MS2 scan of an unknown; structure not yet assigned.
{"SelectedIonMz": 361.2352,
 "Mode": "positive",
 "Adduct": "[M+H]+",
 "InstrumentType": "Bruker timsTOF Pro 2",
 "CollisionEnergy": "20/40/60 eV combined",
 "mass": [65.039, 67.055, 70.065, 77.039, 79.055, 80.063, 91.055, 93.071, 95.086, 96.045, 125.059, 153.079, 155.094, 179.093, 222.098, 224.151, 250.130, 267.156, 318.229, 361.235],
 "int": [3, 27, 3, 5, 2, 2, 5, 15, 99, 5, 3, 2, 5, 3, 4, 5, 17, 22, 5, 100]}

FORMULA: C18H28N6O2
SMILES: C1CC1C(NC(=O)N1CCC(N(C)Cc2cc(=O)[nH]c(N)n2)C1)C1CC1
